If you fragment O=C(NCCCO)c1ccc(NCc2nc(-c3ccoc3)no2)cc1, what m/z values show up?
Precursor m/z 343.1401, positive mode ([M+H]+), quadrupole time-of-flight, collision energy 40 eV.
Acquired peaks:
(268.0720, 7) C14H10N3O3+|(240.0770, 6) C13H10N3O2+|(212.0821, 5) C12H10N3O+|(211.0503, 5)|(184.0880, 4)|
(183.0559, 3)|(155.0613, 2) C10H7N2+|(132.0450, 100) C8H6NO+|(104.0502, 10) C7H6N+|(78.0351, 2)
